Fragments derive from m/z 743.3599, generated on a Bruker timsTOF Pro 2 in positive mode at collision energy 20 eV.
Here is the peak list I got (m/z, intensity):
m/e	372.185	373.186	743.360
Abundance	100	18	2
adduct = [2M+H]+
formula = C19H22FN5O2
